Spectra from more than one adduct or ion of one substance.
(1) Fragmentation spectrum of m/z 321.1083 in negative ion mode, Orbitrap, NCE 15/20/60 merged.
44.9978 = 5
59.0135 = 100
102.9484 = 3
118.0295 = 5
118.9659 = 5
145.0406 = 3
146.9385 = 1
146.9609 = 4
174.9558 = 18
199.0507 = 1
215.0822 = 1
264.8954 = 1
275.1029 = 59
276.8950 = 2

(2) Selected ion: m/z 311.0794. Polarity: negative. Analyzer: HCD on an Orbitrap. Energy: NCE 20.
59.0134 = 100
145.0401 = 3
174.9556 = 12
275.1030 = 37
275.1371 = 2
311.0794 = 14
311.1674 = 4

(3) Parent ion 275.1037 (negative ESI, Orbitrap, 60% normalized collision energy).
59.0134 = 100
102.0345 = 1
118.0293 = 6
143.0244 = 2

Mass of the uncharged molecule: 276.1101 from 321.1083 as [M+HCOO]-, 276.1100 from 311.0794 as [M+Cl]-, 276.1110 from 275.1037 as [M-H]-.
Question: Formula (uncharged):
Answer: C14H16N2O4
Question: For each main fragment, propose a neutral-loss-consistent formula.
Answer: from the [M+Cl]- precursor, 275.1030 C14H15N2O4-; 145.0401 C8H5N2O-; 59.0134 C2H3O2-
Question: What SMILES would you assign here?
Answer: c1c(C#N)ccc2c1C(N(O)C(C)=O)C(O)C(C)(C)O2
